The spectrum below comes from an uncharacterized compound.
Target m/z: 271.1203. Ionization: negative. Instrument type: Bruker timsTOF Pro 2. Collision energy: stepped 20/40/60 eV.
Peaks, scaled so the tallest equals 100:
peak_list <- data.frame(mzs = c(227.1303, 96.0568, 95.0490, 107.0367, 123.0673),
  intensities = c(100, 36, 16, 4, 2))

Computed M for [M-H]-: 271.1203 + 1.0073 = 272.1276
21 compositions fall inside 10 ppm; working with C14H16N4O2 (+0.9 ppm; RDBE 9).
Diagnostic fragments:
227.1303 C13H15N4-, loss of carbon dioxide (CO2)
107.0367 C4H3N4-, loss of C10H12O2
96.0568 C4H6N3-, loss of C10H9NO2
Match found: C14H16N4O2 / Cc1n[nH]c(CN2Cc3ccccc3C(C(=O)O)C2)n1
